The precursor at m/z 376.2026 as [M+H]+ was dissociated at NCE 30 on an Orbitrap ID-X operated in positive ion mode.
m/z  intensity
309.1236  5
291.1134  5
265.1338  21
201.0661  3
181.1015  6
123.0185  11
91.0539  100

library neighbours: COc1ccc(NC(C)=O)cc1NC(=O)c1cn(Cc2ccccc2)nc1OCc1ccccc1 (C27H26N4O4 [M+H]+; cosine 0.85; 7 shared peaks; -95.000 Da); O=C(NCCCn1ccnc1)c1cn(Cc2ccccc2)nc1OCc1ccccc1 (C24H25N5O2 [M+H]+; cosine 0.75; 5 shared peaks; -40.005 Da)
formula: C23H25N3O2
fragments: 291.1134 C18H15N2O2+, 265.1338 C17H17N2O+, 91.0539 C7H7+
groups: amide; benzene ring; pyrazole
smiles: O=C(NC1CCCC1)c1cn(Cc2ccccc2)nc1OCc1ccccc1
name: 1-benzyl-3-(benzyloxy)-N-cyclopentyl-1H-pyrazole-4-carboxamide
